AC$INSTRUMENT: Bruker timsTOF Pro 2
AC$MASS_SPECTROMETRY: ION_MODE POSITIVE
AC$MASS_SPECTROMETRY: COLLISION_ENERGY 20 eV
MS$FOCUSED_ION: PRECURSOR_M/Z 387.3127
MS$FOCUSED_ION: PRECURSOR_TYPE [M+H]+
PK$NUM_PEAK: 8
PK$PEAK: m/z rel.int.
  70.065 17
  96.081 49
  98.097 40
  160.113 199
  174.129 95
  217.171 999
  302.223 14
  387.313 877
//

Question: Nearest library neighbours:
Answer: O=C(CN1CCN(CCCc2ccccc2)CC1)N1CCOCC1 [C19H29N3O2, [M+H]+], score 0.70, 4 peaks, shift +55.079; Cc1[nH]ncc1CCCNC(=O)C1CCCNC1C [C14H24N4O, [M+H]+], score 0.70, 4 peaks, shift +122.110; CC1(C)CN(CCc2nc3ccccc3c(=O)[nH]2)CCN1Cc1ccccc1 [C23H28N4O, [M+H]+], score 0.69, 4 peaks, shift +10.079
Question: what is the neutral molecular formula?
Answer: C23H38N4O
Question: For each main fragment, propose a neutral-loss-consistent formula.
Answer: 217.171 C14H21N2+, 174.129 C12H16N+, 160.113 C11H14N+, 98.097 C6H12N+, 96.081 C6H10N+
Question: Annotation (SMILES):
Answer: CCCNC(=O)C1CCCN(Cc2ccccc2N(C)C2CCN(C)CC2)C1
